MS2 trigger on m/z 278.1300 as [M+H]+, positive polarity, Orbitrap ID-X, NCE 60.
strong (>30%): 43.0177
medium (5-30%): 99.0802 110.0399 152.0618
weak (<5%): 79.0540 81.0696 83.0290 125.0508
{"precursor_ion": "C14H17FN3O2+", "formula": "C14H16FN3O2", "smiles": "c1(F)ccc2c(NC(=O)C3OC(C)CC3C)n[nH]c2c1"}
